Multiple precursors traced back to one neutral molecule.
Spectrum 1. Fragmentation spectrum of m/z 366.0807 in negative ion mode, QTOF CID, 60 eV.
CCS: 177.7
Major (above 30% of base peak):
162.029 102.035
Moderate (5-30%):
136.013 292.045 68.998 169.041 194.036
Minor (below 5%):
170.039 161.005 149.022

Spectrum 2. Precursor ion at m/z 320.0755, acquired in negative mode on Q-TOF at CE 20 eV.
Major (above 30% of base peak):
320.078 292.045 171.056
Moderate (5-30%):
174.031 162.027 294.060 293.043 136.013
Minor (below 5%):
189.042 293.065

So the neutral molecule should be 321.0825 from 366.0807 as [M+HCOO]-; 321.0828 from 320.0755 as [M-H]-.
Give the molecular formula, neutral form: C14H10F3N5O
For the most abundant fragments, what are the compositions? from the [M+HCOO]- precursor, 292.045 C12H5F3N5O-, 169.041 C10H5N2O-, 162.029 C5H3F3N3-, 136.013 C3HF3N3-, 102.035 C7H4N-
Connectivity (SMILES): N#Cc1cccc(C(=O)N2CCn3c(nnc3C(F)(F)F)C2)c1
What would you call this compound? 3-[3-(trifluoromethyl)-5H,6H,7H,8H-[1,2,4]triazolo[4,3-a]pyrazine-7-carbonyl]benzonitrile
